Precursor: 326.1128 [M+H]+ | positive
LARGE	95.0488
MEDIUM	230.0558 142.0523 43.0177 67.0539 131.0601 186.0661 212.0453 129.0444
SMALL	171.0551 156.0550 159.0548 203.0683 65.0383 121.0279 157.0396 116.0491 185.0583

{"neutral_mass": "325.1063", "formula": "C17H15N3O4", "fragments": "230.0558 C11H8N3O3+, 142.0523 C9H6N2+, 95.0488 C6H7O+", "smiles": "c1cc(C(=O)O)nn1-c1cccc(NC(=O)Cc2ccc(C)o2)c1", "instrument": "Orbitrap ID-X", "collision_energy": "60% (normalized)"}
